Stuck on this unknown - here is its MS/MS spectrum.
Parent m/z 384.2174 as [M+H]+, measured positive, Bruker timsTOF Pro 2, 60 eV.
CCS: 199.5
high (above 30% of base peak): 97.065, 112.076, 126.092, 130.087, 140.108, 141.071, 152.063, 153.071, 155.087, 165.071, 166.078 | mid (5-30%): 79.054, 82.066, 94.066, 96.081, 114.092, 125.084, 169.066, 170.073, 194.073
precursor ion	C23H30NO4+
fragments	155.087 C12H11+; 153.071 C12H9+; 152.063 C12H8+; 140.108 C8H14NO+; 97.065 C6H9O+
formula	C23H29NO4
smiles	OC(COc1ccc(-c2ccccc2)cc1)CN1CCOC2(CCOCC2)C1
